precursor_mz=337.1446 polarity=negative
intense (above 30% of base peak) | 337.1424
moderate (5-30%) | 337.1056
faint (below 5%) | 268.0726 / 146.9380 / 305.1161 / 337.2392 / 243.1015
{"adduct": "[M-H]-", "candidate_formulas": "C21H22O4 (+0.2 ppm), C13H26N2O6S (+2.1 ppm), C16H22F4O3 (+4.0 ppm); 26 CHNOPSFCl formulas within 5 ppm", "formula": "C21H22O4", "instrument": "Orbitrap ID-X", "collision_energy": "NCE 20%"}
